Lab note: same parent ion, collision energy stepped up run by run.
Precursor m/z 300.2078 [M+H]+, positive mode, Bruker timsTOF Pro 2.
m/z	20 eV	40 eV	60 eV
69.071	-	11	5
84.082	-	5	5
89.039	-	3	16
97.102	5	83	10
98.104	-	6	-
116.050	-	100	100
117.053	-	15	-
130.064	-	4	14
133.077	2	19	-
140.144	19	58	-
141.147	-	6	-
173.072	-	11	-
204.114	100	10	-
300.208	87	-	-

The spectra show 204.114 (C11H14N3O+) as the strongest signal at low energy, with 116.050 (C8H6N+) taking its place at high energy.
FRAGMENTS: 204.114 C11H14N3O+, 173.072 C10H9N2O+, 140.144 C9H18N+, 133.077 C8H9N2+, 130.064 C9H8N+, 116.050 C8H6N+, 97.102 C7H13+, 89.039 C7H5+
FORMULA: C18H25N3O
SMILES: C1(C)CCCC(N(C)CC(=O)NCc2ccc(C#N)cc2)C1
